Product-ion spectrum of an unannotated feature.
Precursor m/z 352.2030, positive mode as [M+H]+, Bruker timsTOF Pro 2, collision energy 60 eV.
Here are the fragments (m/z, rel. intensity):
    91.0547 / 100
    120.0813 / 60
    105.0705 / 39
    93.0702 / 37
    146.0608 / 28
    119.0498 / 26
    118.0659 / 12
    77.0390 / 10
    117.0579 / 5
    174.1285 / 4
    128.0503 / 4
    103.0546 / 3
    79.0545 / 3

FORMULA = C21H25N3O2
NAME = 3-(2,3-dihydro-1-benzofuran-3-yl)-1-({2-[(pyrrolidin-1-yl)methyl]phenyl}methyl)urea
SMILES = N(Cc1ccccc1CN1CCCC1)C(=O)NC1COc2ccccc21
